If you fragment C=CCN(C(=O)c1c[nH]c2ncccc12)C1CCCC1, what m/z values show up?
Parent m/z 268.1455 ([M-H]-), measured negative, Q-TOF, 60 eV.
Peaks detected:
Intense [30-100%]: 117.0457 [C7H5N2-]	116.0376 [C7H4N2-]	115.0296 [C7H3N2-] | Moderate [5-30%]: 144.0328 [C8H4N2O-]	142.0408 [C8H4N3-] | Faint [0-5%]: 145.0407 [C8H5N2O-]	143.0614	88.0195
CCS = 168.1
